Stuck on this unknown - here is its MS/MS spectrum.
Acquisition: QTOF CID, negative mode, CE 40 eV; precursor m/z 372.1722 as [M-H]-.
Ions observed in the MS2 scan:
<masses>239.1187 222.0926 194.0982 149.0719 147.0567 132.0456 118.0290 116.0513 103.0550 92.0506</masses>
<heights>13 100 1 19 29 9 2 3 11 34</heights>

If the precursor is [M-H]-, then M = 372.1722 + 1.0073 = 373.1795 Da.
Within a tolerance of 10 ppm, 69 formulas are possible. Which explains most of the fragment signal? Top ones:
C23H23N3O2 +1.2 ppm, 100%
C20H24FN3O3 -1.9 ppm, 100%
C13H21F2N9O2 +2.3 ppm, 100%
C18H24ClN7 +3.5 ppm, 100%
C16H20FN9O +5.3 ppm, 100%
Fragment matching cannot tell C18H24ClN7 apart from C23H23N3O2; the correct formula is C23H23N3O2 (+1.2 ppm, RDBE 14).
Peak-by-peak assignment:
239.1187 C15H15N2O-, loss of C8H7NO
222.0926 C15H12NO-, loss of C8H10N2O
149.0719 C8H9N2O-, loss of C15H13NO
147.0567 C8H7N2O-, loss of C15H15NO
132.0456 C8H6NO-, loss of C15H16N2O
116.0513 C8H6N-, loss of C15H16N2O2
103.0550 C8H7-, loss of C15H15N3O2
92.0506 C6H6N-, loss of C17H16N2O2
Fragmentation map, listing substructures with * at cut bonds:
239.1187 *NC(Cc1ccccc1)C(=O)Nc1ccccc1
222.0926 *C(Cc1ccccc1)C(=O)Nc1ccccc1
149.0719 *NC(=O)CCc1ccccn1
147.0567 *NC(=O)CCc1ccccn1
So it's O=C(CCc1ccccn1)NC(Cc1ccccc1)C(=O)Nc1ccccc1, which fits C23H23N3O2.
